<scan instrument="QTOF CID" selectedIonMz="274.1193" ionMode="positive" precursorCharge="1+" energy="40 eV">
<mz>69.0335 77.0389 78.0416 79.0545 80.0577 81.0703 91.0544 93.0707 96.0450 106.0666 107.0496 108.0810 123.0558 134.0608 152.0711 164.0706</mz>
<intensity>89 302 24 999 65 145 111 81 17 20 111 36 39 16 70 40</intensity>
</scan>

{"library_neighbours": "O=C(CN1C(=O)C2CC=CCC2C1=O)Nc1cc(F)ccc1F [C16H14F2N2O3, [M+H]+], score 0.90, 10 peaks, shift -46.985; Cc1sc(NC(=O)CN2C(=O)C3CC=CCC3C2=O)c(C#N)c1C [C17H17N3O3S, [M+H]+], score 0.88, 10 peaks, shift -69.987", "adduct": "[M+H]+", "neutral_mass": "273.1113", "formula": "C14H15N3O3", "groups": "imide", "smiles": "n1oc(C2CC2)nc1CN1C(=O)C2CC=CCC2C1=O"}
